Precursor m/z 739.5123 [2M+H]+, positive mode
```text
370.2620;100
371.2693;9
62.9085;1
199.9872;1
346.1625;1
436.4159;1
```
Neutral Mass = 369.2529
Formula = C21H31N5O
Fragments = 370.2620 C21H32N5O+
Rdbe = 9
Instrument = Bruker timsTOF Pro 2
Collision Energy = 20 eV
Ccs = 291.7
